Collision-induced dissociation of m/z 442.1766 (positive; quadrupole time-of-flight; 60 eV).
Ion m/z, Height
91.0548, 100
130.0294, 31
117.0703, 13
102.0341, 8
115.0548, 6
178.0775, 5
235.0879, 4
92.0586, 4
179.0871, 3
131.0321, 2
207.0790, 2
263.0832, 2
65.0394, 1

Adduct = [M+H]+
Formula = C26H23N3O4
Diagnostic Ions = 91.0548 = benzyl/tropylium
Groups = carboxylic acid; amide; benzene ring
Smiles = c12ccccc1c(=O)n(Cc1ccccc1)nc2C(=O)NCC(C(=O)O)c1ccc(C)cc1
